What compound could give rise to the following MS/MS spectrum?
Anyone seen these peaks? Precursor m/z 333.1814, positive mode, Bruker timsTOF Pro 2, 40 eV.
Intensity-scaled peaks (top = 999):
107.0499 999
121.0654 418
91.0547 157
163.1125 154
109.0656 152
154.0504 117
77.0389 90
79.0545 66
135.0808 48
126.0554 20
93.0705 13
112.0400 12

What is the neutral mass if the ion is [M+H]+? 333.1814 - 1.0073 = 332.1741 Da.
Mass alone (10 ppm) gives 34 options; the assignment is C18H24N2O4, error +1.6 ppm, RDBE 8.
Peak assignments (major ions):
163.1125 C11H15O+, loss of C7H10N2O3
154.0504 C7H8NO3+, loss of C11H17NO
121.0654 C8H9O+, loss of C10H16N2O3
109.0656 C7H9O+, loss of C11H16N2O3
107.0499 C7H7O+, loss of C11H18N2O3
91.0547 C7H7+, loss of C11H18N2O4; benzyl/tropylium
77.0389 C6H5+, loss of C12H20N2O4; phenyl
Result: 3-(2,5-dioxopyrrolidin-1-yl)-N-{[2-(2-methylpropoxy)phenyl]methyl}propanamide | C18H24N2O4 | CC(C)COc1ccccc1CNC(=O)CCN1C(=O)CCC1=O
